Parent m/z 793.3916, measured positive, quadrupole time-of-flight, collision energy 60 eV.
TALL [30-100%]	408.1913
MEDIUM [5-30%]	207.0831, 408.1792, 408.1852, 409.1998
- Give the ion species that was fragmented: [2M+Na]+
- Formula: C21H27N3O4
